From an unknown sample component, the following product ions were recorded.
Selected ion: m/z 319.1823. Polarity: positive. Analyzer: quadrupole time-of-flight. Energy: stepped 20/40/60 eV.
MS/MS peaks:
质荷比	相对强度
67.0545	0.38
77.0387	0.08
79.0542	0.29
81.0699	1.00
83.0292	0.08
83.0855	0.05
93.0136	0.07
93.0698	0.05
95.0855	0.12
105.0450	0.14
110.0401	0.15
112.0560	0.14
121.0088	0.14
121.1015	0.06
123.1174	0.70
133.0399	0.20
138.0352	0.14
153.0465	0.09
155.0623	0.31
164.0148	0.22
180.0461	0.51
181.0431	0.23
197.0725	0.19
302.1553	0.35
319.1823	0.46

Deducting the [M+H]+ adduct from the precursor gives 319.1823 - 1.0073 = 318.1750 Da.
Even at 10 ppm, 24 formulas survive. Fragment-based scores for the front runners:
C11H23FN8S -0.1 ppm, 85%
C18H23FN2O2 +2.1 ppm, 96%
C13H24ClFN6 +4.8 ppm, 92%
C11H20F2N8O +6.9 ppm, 74%
C18H23FN2O2 explains the most fragment signal, so it is taken as the formula (+2.1 ppm, 8 rings plus double bonds).
Reading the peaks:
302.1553 C18H21FNO2+, loss of ammonia (H3N)
180.0461 C9H7FNO2+, loss of C9H17N
123.1174 C9H15+, loss of C9H9FN2O2
81.0699 C6H9+, loss of C12H15FN2O2
67.0545 C5H7+, loss of C13H17FN2O2
Annotated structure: 5-(3,3-dicyclobutylpropanamido)-2-fluorobenzamide (C18H23FN2O2), NC(=O)c1cc(NC(=O)CC(C2CCC2)C2CCC2)ccc1F
